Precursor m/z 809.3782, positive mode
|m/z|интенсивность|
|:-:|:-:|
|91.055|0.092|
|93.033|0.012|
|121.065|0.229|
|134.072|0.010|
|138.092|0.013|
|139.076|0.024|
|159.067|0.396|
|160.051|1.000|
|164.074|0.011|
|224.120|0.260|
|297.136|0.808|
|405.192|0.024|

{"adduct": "[2M+H]+", "formula": "C23H24N4O3", "diagnostic_ions": "91.055 = benzyl/tropylium", "smiles": "C12CCC(C1)C(C(=O)OCc1ccccc1)C2NC(=O)c1cnn2ccc(C)nc12", "instrument": "Bruker timsTOF Pro 2", "collision_energy": "60 eV", "ccs": "275.8"}
